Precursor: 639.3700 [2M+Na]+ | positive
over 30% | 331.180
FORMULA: C17H25FN2O2
FRAGMENTS: 331.180 C17H25FN2NaO2+
RDBE: 6
INSTRUMENT: Bruker timsTOF Pro 2
COLLISION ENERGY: 40 eV
CCS: 245.7
